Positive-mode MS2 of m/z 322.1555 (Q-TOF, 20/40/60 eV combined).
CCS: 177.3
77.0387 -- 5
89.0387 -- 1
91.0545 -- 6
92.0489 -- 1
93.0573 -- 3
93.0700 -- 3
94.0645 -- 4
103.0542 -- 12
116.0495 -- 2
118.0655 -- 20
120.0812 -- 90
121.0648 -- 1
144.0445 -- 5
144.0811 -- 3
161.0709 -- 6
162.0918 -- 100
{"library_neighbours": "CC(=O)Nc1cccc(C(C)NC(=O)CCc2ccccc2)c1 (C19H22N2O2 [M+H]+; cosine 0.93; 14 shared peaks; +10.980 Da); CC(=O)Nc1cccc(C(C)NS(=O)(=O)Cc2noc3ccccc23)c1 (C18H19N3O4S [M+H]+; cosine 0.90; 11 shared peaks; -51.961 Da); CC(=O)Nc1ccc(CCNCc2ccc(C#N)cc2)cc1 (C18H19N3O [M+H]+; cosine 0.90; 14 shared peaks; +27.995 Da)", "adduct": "[M+H]+", "candidate_formulas": "C10H21FN7O2P (+1.2 ppm), C19H19N3O2 (+1.5 ppm), C16H20FN3O3 (-2.0 ppm), C8H22ClF2N7O2 (-2.9 ppm), C13H21F2N3O4 (-5.6 ppm); 34 CHNOPSFCl formulas within 10 ppm", "formula": "C19H19N3O2", "fragments": "162.0918 C10H12NO+, 161.0709 C9H9N2O+, 144.0445 C9H6NO+, 120.0812 C8H10N+, 118.0655 C8H8N+, 103.0542 C8H7+, 91.0545 C7H7+, 77.0387 C6H5+", "diagnostic_ions": "91.0545 = benzyl/tropylium, 77.0387 = phenyl", "smiles": "CC(=O)Nc1cccc(C(C)NC(=O)c2cc3ccccc3[nH]2)c1"}
